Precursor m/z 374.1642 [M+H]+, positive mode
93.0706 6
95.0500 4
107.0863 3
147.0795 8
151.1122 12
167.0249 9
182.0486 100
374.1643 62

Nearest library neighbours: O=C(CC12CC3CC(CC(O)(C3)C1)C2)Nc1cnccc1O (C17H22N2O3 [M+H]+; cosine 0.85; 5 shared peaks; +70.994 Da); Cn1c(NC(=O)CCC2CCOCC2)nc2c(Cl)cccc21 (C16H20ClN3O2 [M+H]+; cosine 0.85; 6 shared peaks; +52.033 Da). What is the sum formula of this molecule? C20H24ClN3O2. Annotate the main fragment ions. 182.0486 C8H9ClN3+, 167.0249 C10H3N2O+, 151.1122 C10H15O+, 95.0500 C6H7O+, 93.0706 C7H9+. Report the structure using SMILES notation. n1c(NC(=O)CC23CC4CC(CC(O)(C4)C2)C3)n(C)c2ccc(Cl)cc12. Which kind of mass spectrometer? Bruker timsTOF Pro 2. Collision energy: stepped 20/40/60 eV. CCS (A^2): 194.9.
